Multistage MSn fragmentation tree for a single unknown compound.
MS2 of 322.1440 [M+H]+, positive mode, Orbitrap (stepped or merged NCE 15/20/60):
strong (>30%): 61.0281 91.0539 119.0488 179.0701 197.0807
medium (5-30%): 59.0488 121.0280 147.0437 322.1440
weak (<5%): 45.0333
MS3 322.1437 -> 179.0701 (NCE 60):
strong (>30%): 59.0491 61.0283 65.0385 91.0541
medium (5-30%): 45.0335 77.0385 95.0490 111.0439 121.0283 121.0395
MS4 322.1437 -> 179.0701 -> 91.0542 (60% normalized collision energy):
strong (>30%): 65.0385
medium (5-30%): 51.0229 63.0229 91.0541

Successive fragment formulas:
C20H20NO3+ -(C10H9N)-> C10H11O3+ -(C3H4O3)-> C7H7+
formula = C20H19NO3
smiles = COCCOc1ccccc1C(=O)Nc1cccc2ccccc12
name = 2-(2-methoxyethoxy)-N-(1-naphthyl)benzamide
